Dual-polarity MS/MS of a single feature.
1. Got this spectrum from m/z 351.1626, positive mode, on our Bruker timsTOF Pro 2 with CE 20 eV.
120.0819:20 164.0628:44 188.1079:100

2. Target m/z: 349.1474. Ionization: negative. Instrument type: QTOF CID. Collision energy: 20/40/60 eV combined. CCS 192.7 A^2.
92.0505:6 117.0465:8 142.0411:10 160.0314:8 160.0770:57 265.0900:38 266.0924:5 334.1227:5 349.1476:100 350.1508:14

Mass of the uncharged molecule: 350.1553 from 351.1626 as [M+H]+, 350.1547 from 349.1474 as [M-H]-.
Candidate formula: C20H19FN4O. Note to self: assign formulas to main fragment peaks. from the [M+H]+ precursor, 188.1079 C12H14NO+, 164.0628 C8H7FN3+. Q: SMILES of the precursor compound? CC(Nc1ncnc2c(F)cccc12)c1ccc(NC(=O)C2CC2)cc1.
